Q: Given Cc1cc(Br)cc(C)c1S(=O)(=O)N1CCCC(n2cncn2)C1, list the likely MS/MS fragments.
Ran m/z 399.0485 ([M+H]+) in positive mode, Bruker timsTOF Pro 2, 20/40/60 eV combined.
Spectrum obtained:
tall (over 30%):
182.981 [C8H8Br+]	104.063 [C8H8+]	330.016 [C13H17BrNO2S+]	399.050 [C15H20BrN4O2S+]
medium (5 to 30%):
246.942 [C8H8BrO2S+]
